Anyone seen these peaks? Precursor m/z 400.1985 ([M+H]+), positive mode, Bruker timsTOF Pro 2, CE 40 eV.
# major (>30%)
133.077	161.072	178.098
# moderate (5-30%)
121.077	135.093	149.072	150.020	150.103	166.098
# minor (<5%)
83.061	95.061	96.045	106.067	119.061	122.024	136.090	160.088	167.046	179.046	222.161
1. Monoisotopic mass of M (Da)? 399.1907
2. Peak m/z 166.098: C8H12N3O+
3. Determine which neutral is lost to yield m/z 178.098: C11H14N2O3
4. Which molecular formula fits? C20H25N5O4
5. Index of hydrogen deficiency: 11
6. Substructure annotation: carboxylic acid; amide; lactam; pyridine; pyrazole
7. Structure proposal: Cn1cc(C2C(CNC(=O)c3cncc(C(=O)O)c3)CC(=O)N2C(C)(C)C)cn1
